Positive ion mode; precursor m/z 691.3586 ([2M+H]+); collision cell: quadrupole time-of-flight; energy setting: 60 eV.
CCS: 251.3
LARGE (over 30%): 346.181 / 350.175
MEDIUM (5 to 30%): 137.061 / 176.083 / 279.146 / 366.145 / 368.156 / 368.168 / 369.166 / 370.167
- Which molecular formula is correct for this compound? C20H24FNO3
- Annotated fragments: 176.083 C11H12O2+
- Translate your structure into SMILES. CC(C)c1occc1C(=O)N1CCC(CO)(Cc2ccc(F)cc2)C1
